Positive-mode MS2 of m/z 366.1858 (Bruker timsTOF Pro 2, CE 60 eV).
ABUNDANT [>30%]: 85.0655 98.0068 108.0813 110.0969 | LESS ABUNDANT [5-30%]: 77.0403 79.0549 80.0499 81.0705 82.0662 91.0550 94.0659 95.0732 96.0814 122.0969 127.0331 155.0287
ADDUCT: [M+H]+
FORMULA: C18H27N3O3S
SMILES: O=C(COCC1CCCO1)N(Cc1nccs1)C1CC12CCNCC2
